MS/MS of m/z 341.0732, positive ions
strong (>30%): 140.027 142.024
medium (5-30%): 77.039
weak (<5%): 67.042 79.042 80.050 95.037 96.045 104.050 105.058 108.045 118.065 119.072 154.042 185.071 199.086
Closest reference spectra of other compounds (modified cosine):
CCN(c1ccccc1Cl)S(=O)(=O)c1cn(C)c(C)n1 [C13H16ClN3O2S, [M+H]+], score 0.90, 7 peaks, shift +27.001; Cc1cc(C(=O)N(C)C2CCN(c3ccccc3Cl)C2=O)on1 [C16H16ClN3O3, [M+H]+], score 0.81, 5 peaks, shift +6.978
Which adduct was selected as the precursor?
[M+H]+
Neutral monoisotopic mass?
340.0648
Which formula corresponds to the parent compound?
C15H17ClN2O3S
Give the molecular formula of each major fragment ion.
140.027 C7H7ClN+; 77.039 C6H5+
How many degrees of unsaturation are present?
8
Please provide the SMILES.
CCOc1ccncc1S(=O)(=O)N(CC)c1ccccc1Cl
What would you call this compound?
N-(2-chlorophenyl)-4-ethoxy-N-ethylpyridine-3-sulfonamide
Instrument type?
Bruker timsTOF Pro 2
Which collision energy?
60 eV
Collision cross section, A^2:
170.8
